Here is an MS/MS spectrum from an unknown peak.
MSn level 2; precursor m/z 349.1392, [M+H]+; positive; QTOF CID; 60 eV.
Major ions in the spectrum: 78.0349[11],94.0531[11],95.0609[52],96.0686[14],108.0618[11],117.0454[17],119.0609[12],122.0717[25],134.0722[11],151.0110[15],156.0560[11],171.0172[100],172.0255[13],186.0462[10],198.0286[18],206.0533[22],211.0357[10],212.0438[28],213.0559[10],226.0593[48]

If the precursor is [M+H]+, then M = 349.1392 - 1.0073 = 348.1319 Da.
Exam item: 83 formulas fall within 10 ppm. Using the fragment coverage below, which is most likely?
C11H21N6O5P +2.4 ppm, 93%
C16H15F3N6 +2.6 ppm, 100%
C10H20N8O4S -2.6 ppm, 97%
C10H17FN8O5 +3.8 ppm, 93%
In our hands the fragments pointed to C16H15F3N6: +2.6 ppm, RDBE 11.
Main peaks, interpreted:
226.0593 C10H7F3N3+, loss of C6H9N3
212.0438 C9H5F3N3+, loss of C7H11N3
171.0172 C7H2F3N2+, loss of C9H14N4
122.0717 C6H8N3+, loss of C10H8F3N3
95.0609 C5H7N2+, loss of C11H9F3N4
These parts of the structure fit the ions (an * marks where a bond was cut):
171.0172 *c1nc(C(F)(F)F)ccc1C#N
95.0609 *c1ccc(N)nc1
The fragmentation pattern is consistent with N#Cc1ccc(C(F)(F)F)nc1N1CCN(c2ccc(N)nc2)CC1, formula C16H15F3N6.
